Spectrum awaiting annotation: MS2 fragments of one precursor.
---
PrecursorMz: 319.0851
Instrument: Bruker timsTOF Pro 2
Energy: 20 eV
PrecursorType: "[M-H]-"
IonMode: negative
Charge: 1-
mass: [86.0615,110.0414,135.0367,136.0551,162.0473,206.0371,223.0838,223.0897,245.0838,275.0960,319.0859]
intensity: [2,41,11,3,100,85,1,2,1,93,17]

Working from [M-H]-: M = 319.0851 + 1.0073 = 320.0924 Da.
Even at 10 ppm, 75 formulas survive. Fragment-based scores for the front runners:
C15H17N2O4P -0.7 ppm, 88%
C8H21ClN4O5S +0.8 ppm, 100%
C14H13FN4O4 +0.9 ppm, 100%
C12H18FN2O5P -4.2 ppm, 100%
Tied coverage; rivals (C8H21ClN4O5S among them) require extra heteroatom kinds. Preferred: C14H13FN4O4, +0.9 ppm, RDBE 10.
Consistent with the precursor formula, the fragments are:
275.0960 C13H12FN4O2-, loss of carbon dioxide (CO2)
162.0473 C8H5FN3-, loss of C6H7NO4
Substructures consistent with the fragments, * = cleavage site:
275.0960 *C1COCCN1C(=O)c1cnn(-c2ccc(F)cc2)n1
162.0473 *c1cnn(-c2ccc(F)cc2)n1
Formula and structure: C14H13FN4O4; O=C(O)C1COCCN1C(=O)c1cnn(-c2ccc(F)cc2)n1
